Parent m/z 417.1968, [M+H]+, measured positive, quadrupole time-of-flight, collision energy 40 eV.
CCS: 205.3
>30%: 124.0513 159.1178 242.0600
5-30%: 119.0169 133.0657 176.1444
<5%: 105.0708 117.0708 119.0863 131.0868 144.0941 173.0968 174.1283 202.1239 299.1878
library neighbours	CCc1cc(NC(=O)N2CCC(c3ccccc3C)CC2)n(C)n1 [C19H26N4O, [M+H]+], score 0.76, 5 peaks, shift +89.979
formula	C21H28N4O3S
smiles	Cc1cc(C)cc(C2CCN(C(=O)Nc3cc(C)nn3C3CCS(=O)(=O)C3)C2)c1
